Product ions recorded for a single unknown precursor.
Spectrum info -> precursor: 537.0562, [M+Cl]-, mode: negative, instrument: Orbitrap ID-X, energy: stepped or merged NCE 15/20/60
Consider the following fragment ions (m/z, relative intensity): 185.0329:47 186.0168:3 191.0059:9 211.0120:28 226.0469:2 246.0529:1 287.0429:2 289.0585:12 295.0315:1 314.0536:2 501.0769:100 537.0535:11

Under [M+Cl]-, neutral M equals 537.0562 - 34.9694 = 502.0868 Da.
Formula: C24H12F6N4O2, +0.7 ppm, RDBE 18 (one of 278 candidates at 5 ppm).
How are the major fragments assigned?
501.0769 C24H11F6N4O2-, loss of hydrogen chloride (ClH)
211.0120 C9H2F3N2O-, loss of C15H10ClF3N2O
191.0059 C9HF2N2O-, loss of C15H11ClF4N2O
186.0168 C8H3F3NO-, loss of C16H9ClF3N3O
185.0329 C8H4F3N2-, loss of C16H8ClF3N2O2
Compound: DJ-V-159. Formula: C24H12F6N4O2. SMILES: N#Cc1ccc(NC(=O)c2cccc(C(=O)Nc3ccc(C#N)c(C(F)(F)F)c3)c2)cc1C(F)(F)F.
